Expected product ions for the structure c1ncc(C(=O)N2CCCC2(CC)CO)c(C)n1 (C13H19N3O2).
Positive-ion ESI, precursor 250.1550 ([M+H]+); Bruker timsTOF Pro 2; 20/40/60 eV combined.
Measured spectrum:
strong (>30%): 121.0400 [C6H5N2O+] 130.1230 [C7H16NO+] 250.1553 [C13H20N3O2+]
medium (5-30%): 66.0344 [C4H4N+] 93.0451 [C5H5N2+] 94.0292 [C5H4NO+] 95.0860 [C7H11+] 96.0448 [C5H6NO+] 112.1126 [C7H14N+] 123.0557 [C6H7N2O+] 128.1074 [C7H14NO+] 232.1448 [C13H18N3O+]
Collision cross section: 158.2
